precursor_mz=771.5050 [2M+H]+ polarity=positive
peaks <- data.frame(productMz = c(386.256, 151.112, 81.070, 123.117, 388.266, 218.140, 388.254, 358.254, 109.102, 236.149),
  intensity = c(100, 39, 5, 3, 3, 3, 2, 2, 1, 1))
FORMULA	C21H31N5O2
FRAGMENTS	386.256 C21H32N5O2+, 151.112 C10H15O+, 123.117 C9H15+, 81.070 C6H9+
SMILES	O=C(NC1(C2CCN(C(=O)C3(C4CCCCC4)CC3)CC2)CC1)c1c[nH]nn1
INSTRUMENT	Bruker timsTOF Pro 2
COLLISION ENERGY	stepped 20/40/60 eV
CCS	269.5
